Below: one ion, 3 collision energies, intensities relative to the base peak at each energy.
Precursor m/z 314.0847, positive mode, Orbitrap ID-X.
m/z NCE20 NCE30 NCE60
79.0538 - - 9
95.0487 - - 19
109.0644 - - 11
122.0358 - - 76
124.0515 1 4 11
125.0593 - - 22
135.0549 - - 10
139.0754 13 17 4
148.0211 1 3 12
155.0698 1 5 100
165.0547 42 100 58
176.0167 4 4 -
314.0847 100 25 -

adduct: [M+H]+
fragments: 165.0547 C9H9O3+, 148.0211 C8H6NS+, 139.0754 C8H11O2+, 125.0593 C7H9O2+, 124.0515 C7H8O2+, 122.0358 C7H6O2+, 109.0644 C7H9O+, 95.0487 C6H7O+
formula: C17H15NO3S
smiles: COc1cc(OC)cc(C(=O)Nc2ccc3sccc3c2)c1
name: N-(1-benzothiophen-5-yl)-3,5-dimethoxybenzamide
